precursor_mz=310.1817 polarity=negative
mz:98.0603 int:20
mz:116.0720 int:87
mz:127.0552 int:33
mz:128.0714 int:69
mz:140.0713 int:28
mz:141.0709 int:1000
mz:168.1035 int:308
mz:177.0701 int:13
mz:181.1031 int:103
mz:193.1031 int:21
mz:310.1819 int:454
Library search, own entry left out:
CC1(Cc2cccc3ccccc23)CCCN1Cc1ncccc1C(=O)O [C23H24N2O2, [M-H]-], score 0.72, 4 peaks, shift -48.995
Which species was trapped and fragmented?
[M-H]-
Q: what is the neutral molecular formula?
C20H25NO2
What's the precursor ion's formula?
C20H24NO2-
What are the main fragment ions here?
181.1031 C14H13-; 168.1035 C9H14NO2-; 141.0709 C11H9-; 128.0714 C6H10NO2-; 127.0552 C10H7-; 116.0720 C5H10NO2-
Proposed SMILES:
c1(CC2CCCN2CCCCC(=O)O)ccc2ccccc2c1
MS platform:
Bruker timsTOF Pro 2
Energy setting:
40 eV
CCS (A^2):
182.2
